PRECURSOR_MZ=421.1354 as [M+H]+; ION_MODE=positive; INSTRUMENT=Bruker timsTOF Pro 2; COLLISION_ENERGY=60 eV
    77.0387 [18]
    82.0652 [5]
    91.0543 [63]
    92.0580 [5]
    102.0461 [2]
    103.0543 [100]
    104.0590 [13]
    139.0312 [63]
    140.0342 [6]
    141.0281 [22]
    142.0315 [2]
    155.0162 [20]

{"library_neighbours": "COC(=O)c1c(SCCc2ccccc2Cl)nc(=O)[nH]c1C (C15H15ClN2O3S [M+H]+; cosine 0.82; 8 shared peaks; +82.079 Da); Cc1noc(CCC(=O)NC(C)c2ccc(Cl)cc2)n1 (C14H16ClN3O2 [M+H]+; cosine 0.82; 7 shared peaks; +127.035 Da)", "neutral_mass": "420.1274", "candidate_formulas": "C13H24Cl2F6N4 (-0.2 ppm), C21H25ClN2O3S (+1.6 ppm), C12H22ClN10O3P (-5.1 ppm), C16H22F6N2O2S (-5.9 ppm), C13H18F2N8O6 (-8.6 ppm); 213 CHNOPSFCl formulas within 10 ppm", "formula": "C21H25ClN2O3S", "smiles": "Cc1ccc(S(=O)(=O)N2CCC(C(=O)NC(C)c3ccc(Cl)cc3)CC2)cc1"}
